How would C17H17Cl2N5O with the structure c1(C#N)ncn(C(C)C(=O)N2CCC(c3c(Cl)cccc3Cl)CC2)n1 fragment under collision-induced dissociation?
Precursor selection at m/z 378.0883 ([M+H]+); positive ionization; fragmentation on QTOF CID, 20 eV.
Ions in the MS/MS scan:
mz,intensity
378.0895,100
228.0349,88
256.0658,35
284.0604,21
Ion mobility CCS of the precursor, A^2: 192.1
